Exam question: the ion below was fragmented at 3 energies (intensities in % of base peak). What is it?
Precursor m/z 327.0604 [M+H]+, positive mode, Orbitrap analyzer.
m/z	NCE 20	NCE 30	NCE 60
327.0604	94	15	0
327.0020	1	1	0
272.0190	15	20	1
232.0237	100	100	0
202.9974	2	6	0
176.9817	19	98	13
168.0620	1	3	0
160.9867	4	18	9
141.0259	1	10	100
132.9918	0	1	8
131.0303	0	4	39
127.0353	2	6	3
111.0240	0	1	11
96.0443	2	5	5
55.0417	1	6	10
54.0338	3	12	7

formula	C14H12F2N2O3S
smiles	O=S(=O)(c1cc(F)cc(F)c1)N1CC(Oc2ccncc2)C1
